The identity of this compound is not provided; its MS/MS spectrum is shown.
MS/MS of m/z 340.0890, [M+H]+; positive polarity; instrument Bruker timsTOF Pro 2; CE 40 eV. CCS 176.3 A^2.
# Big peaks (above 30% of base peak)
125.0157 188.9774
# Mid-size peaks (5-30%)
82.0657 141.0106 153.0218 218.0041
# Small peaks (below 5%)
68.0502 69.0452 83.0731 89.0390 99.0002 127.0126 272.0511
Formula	C15H18ClN3O2S
Smiles	Cc1cccc(Cl)c1S(=O)(=O)N1CCC(n2ccnc2)CC1
